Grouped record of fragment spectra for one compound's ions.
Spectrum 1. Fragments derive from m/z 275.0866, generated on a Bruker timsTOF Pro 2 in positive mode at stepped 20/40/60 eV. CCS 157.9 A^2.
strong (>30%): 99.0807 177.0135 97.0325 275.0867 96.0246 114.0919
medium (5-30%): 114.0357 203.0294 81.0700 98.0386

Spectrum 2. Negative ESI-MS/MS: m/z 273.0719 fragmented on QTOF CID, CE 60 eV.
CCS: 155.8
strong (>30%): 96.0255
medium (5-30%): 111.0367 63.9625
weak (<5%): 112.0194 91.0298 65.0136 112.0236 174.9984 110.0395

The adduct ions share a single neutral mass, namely 274.0793 from 275.0866 as [M+H]+; 274.0792 from 273.0719 as [M-H]-.
{"formula": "C11H15FN2O3S", "fragments": "from the [M-H]- precursor, 96.0255 C5H3FN-; 63.9625 O2S-", "name": "5-fluoro-N-[1-(oxolan-2-yl)ethyl]pyridine-3-sulfonamide", "smiles": "CC(NS(=O)(=O)c1cncc(F)c1)C1CCCO1"}
